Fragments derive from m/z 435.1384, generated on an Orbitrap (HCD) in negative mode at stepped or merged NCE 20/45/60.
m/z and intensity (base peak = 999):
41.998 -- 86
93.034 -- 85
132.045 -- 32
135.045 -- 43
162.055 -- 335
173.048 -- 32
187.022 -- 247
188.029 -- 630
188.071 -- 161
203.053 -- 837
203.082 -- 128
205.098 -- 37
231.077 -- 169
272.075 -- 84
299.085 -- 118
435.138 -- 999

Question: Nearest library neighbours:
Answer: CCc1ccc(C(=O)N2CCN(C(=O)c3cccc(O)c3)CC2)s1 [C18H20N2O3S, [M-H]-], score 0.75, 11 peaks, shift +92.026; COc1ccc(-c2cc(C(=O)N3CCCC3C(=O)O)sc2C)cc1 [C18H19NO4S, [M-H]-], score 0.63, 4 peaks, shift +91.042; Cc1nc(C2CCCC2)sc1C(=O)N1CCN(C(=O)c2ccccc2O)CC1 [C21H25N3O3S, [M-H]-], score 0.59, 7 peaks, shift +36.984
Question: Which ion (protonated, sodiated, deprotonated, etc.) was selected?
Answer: [M-H]-
Question: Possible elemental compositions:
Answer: C24H24N2O4S (0.0 ppm), C13H29FN4O7S2 (-1.1 ppm), C17H24N8O2S2 (-1.6 ppm), C17H18F6N6O (+2.4 ppm), C13H27ClF2N6O4S (-3.3 ppm); 121 CHNOPSFCl formulas within 5 ppm
Question: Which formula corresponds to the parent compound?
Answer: C24H24N2O4S
Question: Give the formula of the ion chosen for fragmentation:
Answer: C24H23N2O4S-
Question: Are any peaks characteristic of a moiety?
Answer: 41.998 = cyanate
Question: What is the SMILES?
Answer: COc1ccc(-c2cc(C(=O)N3CCN(C(=O)c4cccc(O)c4)CC3)sc2C)cc1
